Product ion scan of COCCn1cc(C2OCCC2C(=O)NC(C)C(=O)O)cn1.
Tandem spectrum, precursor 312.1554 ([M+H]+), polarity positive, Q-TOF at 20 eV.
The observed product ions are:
69.0335	8	C4H5O+
71.0493	13	C4H7O+
72.0449	5	C3H6NO+
87.0441	8	C4H7O2+
88.0397	6	C3H6NO2+
100.0393	14	C4H6NO2+
127.0871	69	C6H11N2O+
140.0710	12	C7H10NO2+
147.0917	4	C9H11N2+
153.0656	12	C7H9N2O2+
179.1178	23	C10H15N2O+
186.0764	89	C8H12NO4+
197.1289	100	C10H17N2O2+
223.1077	34	C11H15N2O3+
226.1185	8	C10H16N3O3+
312.1554	78	C14H22N3O5+
CCS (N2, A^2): 174.6
